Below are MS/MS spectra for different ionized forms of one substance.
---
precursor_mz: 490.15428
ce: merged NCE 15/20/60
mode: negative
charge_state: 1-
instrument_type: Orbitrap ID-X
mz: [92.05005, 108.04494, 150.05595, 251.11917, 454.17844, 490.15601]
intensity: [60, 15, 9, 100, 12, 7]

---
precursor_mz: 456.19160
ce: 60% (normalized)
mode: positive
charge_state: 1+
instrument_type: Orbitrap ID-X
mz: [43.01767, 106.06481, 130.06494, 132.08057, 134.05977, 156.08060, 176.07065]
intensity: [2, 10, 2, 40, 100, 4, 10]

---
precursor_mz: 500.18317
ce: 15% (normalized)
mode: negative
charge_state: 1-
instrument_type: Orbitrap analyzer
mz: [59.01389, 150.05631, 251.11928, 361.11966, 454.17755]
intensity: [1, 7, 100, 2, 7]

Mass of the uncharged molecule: 455.1849 from 490.15428 as [M+Cl]-; 455.1843 from 456.19160 as [M+H]+; 455.1850 from 500.18317 as [M+HCOO]-.
1. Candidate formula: C27H25N3O4
2. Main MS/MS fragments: from the [M+HCOO]- precursor, 454.17755 C27H24N3O4-, 251.11928 C16H15N2O-, 150.05631 C8H8NO2-
3. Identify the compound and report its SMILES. CC(=O)N1CC(C(=O)N2c3ccccc3CCC2C(=O)Nc2ccccc2)Oc2ccccc21
4. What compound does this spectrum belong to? 1-(4-acetyl-3,4-dihydro-2H-1,4-benzoxazine-2-carbonyl)-N-phenyl-1,2,3,4-tetrahydroquinoline-2-carboxamide
